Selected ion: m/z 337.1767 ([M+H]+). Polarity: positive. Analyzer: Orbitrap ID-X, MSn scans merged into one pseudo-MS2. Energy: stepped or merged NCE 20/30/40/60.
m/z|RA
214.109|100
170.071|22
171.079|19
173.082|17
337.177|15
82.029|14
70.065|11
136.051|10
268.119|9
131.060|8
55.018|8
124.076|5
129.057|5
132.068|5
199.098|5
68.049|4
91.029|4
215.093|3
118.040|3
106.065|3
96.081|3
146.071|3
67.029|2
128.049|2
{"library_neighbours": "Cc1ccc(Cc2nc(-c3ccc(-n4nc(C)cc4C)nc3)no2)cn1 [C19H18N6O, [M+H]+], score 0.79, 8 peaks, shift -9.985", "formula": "C18H20N6O", "fragments": "214.109 C11H12N5+; 171.079 C10H9N3+; 170.071 C10H8N3+; 136.051 C6H6N3O+; 70.065 C4H8N+", "smiles": "Cc1cc(C)n(-c2ccc(-c3noc(C4CC45CCNC5)n3)cn2)n1"}
